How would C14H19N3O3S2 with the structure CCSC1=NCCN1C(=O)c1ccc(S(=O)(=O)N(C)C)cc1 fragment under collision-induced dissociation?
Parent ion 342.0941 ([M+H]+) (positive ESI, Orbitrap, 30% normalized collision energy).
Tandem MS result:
strong (>30%): 212.0376 [C9H10NO3S+] 255.0799 [C11H15N2O3S+]
medium (5-30%): 148.0755 [C9H10NO+]
weak (<5%): 342.0939 [C14H20N3O3S2+]
